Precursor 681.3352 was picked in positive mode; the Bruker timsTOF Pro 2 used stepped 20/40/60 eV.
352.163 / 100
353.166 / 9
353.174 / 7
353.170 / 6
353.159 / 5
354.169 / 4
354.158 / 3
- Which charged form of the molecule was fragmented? [2M+Na]+
- State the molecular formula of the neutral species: C18H23N3O3
